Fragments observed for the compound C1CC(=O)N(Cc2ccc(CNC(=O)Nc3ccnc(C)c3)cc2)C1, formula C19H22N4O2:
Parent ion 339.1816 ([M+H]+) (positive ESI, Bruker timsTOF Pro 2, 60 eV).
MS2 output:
92.050 (72, C6H6N+), 93.047 (52, C5H5N2+), 108.069 (67, C6H8N2+), 109.077 (999, C6H9N2+), 135.056 (284, C7H7N2O+)
Collision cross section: 178.1
